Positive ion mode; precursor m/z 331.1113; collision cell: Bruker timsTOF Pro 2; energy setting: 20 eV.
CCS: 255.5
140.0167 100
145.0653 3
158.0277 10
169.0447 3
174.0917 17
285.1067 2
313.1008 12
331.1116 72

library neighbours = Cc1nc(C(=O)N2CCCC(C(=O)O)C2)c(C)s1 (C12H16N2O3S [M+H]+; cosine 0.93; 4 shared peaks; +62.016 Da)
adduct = [M+H]+
formula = C17H18N2O3S
fragments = 313.1008 C17H17N2O2S+, 174.0917 C11H12NO+, 145.0653 C10H9O+, 140.0167 C6H6NOS+
smiles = Cc1nc(C(=O)N2CC(C(=O)O)C(c3ccccc3)C2)c(C)s1
